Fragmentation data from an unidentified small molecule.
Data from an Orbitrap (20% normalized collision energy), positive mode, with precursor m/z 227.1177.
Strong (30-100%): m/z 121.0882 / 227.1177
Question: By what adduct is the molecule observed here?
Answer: [M+H]+
Question: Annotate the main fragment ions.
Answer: 121.0882 C8H11N+
Question: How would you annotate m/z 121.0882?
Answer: C8H11N+
Question: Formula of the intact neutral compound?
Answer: C14H14N2O
Question: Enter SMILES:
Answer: CC(C)(C(=O)c1cccnc1)c1cccnc1
Question: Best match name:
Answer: metyrapone
